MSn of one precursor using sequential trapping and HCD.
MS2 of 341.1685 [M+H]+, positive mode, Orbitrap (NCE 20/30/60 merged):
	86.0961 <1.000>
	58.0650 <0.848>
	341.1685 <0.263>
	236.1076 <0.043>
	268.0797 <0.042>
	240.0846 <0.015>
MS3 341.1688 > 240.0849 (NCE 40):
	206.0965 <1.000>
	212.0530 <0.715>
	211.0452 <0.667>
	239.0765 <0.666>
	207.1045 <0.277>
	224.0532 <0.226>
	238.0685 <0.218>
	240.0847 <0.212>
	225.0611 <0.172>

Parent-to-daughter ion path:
C20H25N2OS+ -(C5H11NO)-> C15H14NS+
FORMULA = C20H24N2OS
CLASS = Phenothiazines
SMILES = CCC(=O)c1ccc2c(c1)N(CCCN(C)C)c1ccccc1S2
NAME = Propionylpromazine
